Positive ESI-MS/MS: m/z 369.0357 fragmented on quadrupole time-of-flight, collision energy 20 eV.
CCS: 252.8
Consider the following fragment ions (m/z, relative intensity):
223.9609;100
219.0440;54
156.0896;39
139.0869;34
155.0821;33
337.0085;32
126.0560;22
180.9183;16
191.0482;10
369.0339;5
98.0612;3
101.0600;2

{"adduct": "[M+H]+", "formula": "C12H17ClN2O5S2", "precursor_ion": "C12H18ClN2O5S2+", "smiles": "C(=O)(CCCNC(=O)CN(C)S(=O)(=O)c1ccc(Cl)s1)OC"}
